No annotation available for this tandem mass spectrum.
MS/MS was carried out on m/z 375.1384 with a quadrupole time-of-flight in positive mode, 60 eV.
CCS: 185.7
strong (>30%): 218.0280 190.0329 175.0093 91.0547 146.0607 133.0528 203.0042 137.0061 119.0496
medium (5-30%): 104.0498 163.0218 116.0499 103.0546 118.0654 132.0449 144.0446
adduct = [M+H]+
neutral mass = 374.1300
precursor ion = C19H23N2O4S+
fragments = 218.0280 C11H8NO2S+; 203.0042 C10H5NO2S+; 190.0329 C10H8NOS+; 175.0093 C9H5NOS+; 146.0607 C9H8NO+; 119.0496 C8H7O+; 104.0498 C7H6N+; 91.0547 C7H7+
formula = C19H22N2O4S
rdbe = 10
groups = carboxylic acid, amide, methoxy, benzene ring, piperidine, thiazole
name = 3-{1-[2-(2-methoxyphenyl)-1,3-thiazole-4-carbonyl]piperidin-2-yl}propanoic acid
smiles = COc1ccccc1-c1nc(C(=O)N2CCCCC2CCC(=O)O)cs1
